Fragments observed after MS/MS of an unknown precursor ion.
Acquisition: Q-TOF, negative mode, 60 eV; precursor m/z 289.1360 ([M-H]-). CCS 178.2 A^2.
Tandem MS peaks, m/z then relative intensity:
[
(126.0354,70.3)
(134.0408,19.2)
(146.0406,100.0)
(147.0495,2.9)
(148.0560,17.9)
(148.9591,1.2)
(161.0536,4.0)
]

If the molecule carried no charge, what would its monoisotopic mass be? 290.1431. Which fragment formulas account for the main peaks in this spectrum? 161.0536 C9H6FN2-; 148.0560 C9H7FN-; 146.0406 C9H5FN-; 134.0408 C8H5FN-; 126.0354 C9H4N-. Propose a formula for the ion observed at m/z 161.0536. C9H6FN2-. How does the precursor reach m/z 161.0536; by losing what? C7H12O2. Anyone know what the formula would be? C16H19FN2O2. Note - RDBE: 8. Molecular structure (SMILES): O=C(Cc1c[nH]c2cc(F)ccc12)NCC1CCCCO1. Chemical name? 2-(6-fluoro-1H-indol-3-yl)-N-[(oxan-2-yl)methyl]acetamide.
